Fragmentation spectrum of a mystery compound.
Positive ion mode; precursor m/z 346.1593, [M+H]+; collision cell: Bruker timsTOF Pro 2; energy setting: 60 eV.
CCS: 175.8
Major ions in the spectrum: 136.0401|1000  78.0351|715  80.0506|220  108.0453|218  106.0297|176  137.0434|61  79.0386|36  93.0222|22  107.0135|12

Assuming [M+H]+, what neutral mass results? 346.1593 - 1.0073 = 345.1520 Da.
Candidates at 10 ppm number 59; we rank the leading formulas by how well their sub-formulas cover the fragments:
C18H23N3O2S +2.7 ppm, 100%
C10H19N9O5 +3.2 ppm, 100%
C14H23N3O7 -4.6 ppm, 100%
Candidates C18H23N3O2S and C10H19N9O5 explain the spectrum equally; C18H23N3O2S is correct (+2.7 ppm, RDBE 9).
Identify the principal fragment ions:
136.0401 C7H6NO2+, loss of C11H18N2S
108.0453 C6H6NO+, loss of C12H18N2OS
106.0297 C6H4NO+, loss of C12H20N2OS
80.0506 C5H6N+, loss of C13H18N2O2S
78.0351 C5H4N+, loss of C13H20N2O2S
Solution: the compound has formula C18H23N3O2S and SMILES COc1ncccc1C(=O)N1CCC(c2nc(C(C)C)cs2)CC1.
